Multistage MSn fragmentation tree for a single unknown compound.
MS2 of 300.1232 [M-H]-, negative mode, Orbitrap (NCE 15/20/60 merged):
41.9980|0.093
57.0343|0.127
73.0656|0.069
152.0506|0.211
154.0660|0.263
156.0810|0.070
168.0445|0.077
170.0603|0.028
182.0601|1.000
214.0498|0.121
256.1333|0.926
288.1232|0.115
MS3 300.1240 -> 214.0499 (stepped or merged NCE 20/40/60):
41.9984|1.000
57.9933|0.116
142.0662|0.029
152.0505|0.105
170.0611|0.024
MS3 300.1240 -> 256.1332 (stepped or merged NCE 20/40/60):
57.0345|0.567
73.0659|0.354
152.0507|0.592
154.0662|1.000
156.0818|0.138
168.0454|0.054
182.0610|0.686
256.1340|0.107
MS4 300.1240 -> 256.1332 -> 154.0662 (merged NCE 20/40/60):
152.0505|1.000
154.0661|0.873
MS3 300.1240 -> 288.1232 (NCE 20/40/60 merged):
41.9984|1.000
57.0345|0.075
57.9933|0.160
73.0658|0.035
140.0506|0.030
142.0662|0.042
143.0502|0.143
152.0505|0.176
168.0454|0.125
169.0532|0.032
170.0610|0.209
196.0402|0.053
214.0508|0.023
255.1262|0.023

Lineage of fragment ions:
C17H18NO4- -(C5H10O)-> C12H8NO3-
C17H18NO4- -(CO2)-> C16H18NO2- -(C5H10O2)-> C11H8N-
C17H18NO4- -(C)-> C16H18NO4-
1. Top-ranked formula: C17H19NO4
2. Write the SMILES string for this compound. CC(C)(C)OC(=O)NC(C(=O)O)c1ccc2ccccc2c1
